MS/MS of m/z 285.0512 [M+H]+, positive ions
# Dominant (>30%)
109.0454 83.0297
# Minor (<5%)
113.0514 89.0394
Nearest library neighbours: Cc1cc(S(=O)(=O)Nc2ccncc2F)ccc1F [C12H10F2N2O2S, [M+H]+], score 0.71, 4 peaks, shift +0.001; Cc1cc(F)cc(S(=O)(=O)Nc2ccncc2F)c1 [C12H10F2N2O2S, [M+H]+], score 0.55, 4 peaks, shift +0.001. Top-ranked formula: C12H10F2N2O2S. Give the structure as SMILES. c1nccc(NS(=O)(=O)Cc2cccc(F)c2)c1F. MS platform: Bruker timsTOF Pro 2. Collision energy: 60 eV. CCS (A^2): 156.6.
